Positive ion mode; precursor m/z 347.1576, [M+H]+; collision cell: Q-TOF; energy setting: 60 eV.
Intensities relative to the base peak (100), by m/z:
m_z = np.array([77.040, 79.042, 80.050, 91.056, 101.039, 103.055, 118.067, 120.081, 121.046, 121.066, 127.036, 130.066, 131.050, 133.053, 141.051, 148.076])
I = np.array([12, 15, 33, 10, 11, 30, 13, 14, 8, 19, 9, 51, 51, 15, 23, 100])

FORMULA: C19H20F2N2O2
SMILES: CN(C(=O)CCc1cccc(F)c1F)C1CCOC1c1cccnc1
